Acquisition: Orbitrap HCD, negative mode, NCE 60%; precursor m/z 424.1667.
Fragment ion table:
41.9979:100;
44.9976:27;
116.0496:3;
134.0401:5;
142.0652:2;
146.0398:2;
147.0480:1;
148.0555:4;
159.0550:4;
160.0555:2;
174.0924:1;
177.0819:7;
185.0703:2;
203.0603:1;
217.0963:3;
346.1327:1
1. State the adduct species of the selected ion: [M+HCOO]-
2. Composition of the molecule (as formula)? C22H22FN3O2
3. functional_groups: amide, methoxy, benzene ring, indole, aryl fluoride
4. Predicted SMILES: COCCn1cc(C(=O)NCCc2c[nH]c3ccc(F)cc23)c2ccccc21
